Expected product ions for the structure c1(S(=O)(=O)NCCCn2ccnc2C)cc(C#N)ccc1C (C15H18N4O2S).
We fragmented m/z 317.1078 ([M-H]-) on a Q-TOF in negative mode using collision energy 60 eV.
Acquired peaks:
abundant (>30%): 81.047 [C4H5N2-], 134.007 [C7H4NS-], 116.051 [C8H6N-]. less abundant (5-30%): 162.002 [C8H4NOS-], 131.061, 64.972 [HO2S-], 102.035 [C7H4N-], 63.963 [O2S-].
Collision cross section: 175.6
